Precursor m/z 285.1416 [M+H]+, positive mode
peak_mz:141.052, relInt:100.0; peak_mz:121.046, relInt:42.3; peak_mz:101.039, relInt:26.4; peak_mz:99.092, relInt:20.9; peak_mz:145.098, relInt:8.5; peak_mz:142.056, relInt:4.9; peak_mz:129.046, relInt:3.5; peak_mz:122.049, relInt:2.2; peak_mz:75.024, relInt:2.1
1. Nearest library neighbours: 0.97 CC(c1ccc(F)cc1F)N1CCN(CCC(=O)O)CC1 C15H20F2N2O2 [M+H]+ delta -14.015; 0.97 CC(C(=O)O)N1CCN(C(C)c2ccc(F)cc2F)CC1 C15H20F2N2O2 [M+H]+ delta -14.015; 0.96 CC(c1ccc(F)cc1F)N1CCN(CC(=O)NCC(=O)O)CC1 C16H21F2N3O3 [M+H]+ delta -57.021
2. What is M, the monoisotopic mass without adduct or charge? 284.1336
3. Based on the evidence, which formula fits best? C14H18F2N2O2
4. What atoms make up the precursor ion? C14H19F2N2O2+
5. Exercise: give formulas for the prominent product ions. 145.098 C6H13N2O2+, 141.052 C8H7F2+, 99.092 C5H11N2+
6. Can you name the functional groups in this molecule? carboxylic acid; tertiary amine; benzene ring; piperazine; aryl fluoride
7. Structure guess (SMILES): CC(c1ccc(F)cc1F)N1CCN(CC(=O)O)CC1
8. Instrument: Bruker timsTOF Pro 2
9. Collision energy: 40 eV
10. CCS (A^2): 161.2
